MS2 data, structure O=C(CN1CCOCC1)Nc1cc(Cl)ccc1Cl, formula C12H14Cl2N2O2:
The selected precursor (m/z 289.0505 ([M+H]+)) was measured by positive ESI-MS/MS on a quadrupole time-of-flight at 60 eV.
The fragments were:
70.0647:13 72.0809:10 100.0762:100
Collision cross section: 167.3
